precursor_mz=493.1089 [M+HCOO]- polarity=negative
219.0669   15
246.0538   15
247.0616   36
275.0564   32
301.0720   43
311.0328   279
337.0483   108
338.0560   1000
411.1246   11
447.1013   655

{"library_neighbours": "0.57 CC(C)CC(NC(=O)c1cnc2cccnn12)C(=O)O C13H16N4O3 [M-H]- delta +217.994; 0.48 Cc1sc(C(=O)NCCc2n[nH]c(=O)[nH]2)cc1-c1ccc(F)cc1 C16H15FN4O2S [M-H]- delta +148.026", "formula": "C24H18ClFN4O2", "fragments": "447.1013 C24H17ClFN4O2-; 337.0483 C17H10ClN4O2-; 311.0328 C15H8ClN4O2-", "neutral_losses": "CH2O2 (formic acid from the adduct) to 447.1013", "smiles": "C=CC(=O)Nc1ccc2ncnc(Nc3ccc(OCc4cccc(F)c4)c(Cl)c3)c2c1", "name": "Allitinib", "instrument": "Orbitrap ID-X", "collision_energy": "stepped or merged NCE 15/20/60"}
